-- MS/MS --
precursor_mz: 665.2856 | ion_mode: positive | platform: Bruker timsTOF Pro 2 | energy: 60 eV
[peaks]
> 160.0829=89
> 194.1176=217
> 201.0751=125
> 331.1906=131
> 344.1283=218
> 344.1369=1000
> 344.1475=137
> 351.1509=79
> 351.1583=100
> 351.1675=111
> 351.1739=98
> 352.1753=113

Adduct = [2M+Na]+
Neutral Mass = 321.1477
Formula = C19H19N3O2
Fragments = 344.1369 C19H19N3NaO2+
Smiles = Cc1cccc(CN(Cc2ccccn2)C(=O)c2cc(C)no2)c1
